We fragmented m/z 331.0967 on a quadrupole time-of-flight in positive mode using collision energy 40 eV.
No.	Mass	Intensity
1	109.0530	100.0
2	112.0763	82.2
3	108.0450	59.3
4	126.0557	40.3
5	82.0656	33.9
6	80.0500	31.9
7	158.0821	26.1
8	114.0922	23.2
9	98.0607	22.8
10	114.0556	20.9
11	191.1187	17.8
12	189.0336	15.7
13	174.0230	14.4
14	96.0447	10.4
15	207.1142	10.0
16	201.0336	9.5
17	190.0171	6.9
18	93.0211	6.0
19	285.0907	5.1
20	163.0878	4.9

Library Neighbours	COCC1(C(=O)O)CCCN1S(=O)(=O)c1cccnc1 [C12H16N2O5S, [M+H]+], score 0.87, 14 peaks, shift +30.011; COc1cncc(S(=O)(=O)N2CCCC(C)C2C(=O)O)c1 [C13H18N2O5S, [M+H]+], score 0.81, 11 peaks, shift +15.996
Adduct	[M+H]+
Neutral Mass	330.0886
Candidate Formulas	C21H14O4 (+0.7 ppm), C12H24FO3PS2 (+1.7 ppm), C13H18N2O6S (+2.6 ppm), C7H16F5N4O3P (+4.3 ppm); 83 CHNOPSFCl formulas within 10 ppm
Formula	C13H18N2O6S
Smiles	C1(COC)(C(=O)O)CCCN1S(=O)(=O)c1cncc(OC)c1
Name	2-(methoxymethyl)-1-[(5-methoxypyridin-3-yl)sulfonyl]pyrrolidine-2-carboxylic acid
